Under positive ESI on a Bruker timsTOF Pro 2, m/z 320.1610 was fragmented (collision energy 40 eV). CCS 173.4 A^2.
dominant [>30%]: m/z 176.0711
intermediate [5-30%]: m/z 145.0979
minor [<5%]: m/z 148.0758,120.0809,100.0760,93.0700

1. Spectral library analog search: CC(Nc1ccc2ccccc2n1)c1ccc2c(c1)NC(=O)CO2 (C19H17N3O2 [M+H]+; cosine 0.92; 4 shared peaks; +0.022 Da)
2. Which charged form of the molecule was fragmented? [M+H]+
3. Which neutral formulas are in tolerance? C16H21N3O4 (+1.6 ppm), C17H17N7 (-2.6 ppm), C14H26NO5P (-3.6 ppm), C10H22N7O3P (+4.9 ppm), C13H25N3O4S (-8.9 ppm); 30 CHNOPSFCl formulas within 10 ppm
4. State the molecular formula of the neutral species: C16H21N3O4
5. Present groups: amide; alcohol; pyridine; piperidine
6. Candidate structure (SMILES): NC(=O)C1(O)CCCN(C(=O)c2cc3c([nH]c2=O)CCCC3)C1
